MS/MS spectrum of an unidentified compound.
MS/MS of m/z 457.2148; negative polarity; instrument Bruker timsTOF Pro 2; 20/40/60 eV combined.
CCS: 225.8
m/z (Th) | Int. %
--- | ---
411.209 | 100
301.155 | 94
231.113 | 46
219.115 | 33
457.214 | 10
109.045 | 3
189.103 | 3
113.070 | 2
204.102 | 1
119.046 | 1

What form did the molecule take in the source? [M+HCOO]-. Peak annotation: 411.209 C24H28FN2O3-, 301.155 C17H21N2O3-, 231.113 C13H15N2O2-, 109.045 C7H6F-. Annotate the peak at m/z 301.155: C17H21N2O3-. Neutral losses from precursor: CH2O2 (formic acid from the adduct) to 411.209. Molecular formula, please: C24H29FN2O3. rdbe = 11. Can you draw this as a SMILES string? O=C(NC1CCOC(c2ccccc2)C1)N1CCC(O)(Cc2ccc(F)cc2)CC1.
